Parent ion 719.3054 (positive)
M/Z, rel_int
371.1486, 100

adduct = [2M+Na]+
formula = C20H20N4O2
precursor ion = C40H40N8NaO4+
instrument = Bruker timsTOF Pro 2
collision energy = 60 eV
ccs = 262.5
